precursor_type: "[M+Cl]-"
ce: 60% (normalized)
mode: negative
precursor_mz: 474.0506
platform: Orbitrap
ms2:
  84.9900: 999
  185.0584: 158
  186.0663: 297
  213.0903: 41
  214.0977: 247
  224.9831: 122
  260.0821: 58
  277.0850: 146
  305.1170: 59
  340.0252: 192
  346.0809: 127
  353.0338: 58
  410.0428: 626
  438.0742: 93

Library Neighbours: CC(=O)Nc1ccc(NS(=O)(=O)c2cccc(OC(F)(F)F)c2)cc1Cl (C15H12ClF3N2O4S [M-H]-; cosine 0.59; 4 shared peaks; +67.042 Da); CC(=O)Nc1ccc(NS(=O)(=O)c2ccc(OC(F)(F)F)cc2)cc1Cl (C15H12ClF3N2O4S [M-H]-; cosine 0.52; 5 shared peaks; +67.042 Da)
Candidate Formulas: C19H16F3N3O4S (-0.4 ppm), C16H15ClFN7O5 (+1.1 ppm), C26H18NO2PS (+3.7 ppm); 147 CHNOPSFCl formulas within 5 ppm
Formula: C19H16F3N3O4S
Fragments: 438.0742 C19H15F3N3O4S-; 410.0428 C17H11F3N3O4S-; 214.0977 C12H12N3O-
Neutral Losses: ClH (hydrogen chloride) to 438.0742
Smiles: CCOc1ccc(-c2cccc(NS(=O)(=O)c3ccc(OC(F)(F)F)cc3)c2)nn1
